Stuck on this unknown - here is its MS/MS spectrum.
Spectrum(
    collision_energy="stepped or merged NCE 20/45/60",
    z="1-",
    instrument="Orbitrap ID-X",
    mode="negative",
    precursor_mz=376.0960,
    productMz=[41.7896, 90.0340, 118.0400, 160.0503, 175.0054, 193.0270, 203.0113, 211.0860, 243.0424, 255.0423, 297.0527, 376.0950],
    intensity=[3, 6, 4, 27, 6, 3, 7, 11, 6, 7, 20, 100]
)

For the [M-H]- case the neutral comes to 376.0960 + 1.0073 = 377.1033 Da.
64 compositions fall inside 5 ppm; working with C20H16ClN5O (-2.8 ppm; RDBE 15).
Can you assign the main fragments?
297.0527 C15H10ClN4O-, loss of C5H5N
255.0423 C13H8ClN4-, loss of C7H7NO
243.0424 C12H8ClN4-, loss of C8H7NO
203.0113 C9H4ClN4-, loss of C11H11NO
160.0503 C8H6N3O-, loss of C12H9ClN2
Parts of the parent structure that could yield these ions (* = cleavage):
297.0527 *C1=NC2=NC3=C(C(=O)CCC3)C(c3ccccc3Cl)N2N1
The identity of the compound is O=C1CCCC2=C1C(c1ccccc1Cl)N1NC(c3ccncc3)=NC1=N2, formula C20H16ClN5O.
